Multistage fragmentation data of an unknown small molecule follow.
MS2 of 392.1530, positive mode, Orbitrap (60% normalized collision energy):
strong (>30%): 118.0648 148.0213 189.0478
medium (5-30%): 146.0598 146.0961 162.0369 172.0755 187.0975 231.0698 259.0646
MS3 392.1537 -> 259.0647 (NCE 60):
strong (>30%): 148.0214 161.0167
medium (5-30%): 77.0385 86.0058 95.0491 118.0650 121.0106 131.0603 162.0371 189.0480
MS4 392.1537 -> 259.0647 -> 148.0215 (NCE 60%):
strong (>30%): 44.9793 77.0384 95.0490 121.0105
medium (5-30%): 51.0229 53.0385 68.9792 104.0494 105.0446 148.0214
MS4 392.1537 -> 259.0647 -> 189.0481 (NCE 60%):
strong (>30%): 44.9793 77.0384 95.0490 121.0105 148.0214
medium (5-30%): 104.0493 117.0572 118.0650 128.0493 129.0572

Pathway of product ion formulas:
C21H22N5OS+ -(C9H11N)-> C12H11N4OS+ -(C4H5N3O)-> C8H6NS+
Precursor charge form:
[M+H]+
What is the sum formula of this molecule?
C21H21N5OS
Structure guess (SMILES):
O=C(CSc1nnc2n1CCN2c1ccccc1)N1CCCc2ccccc21
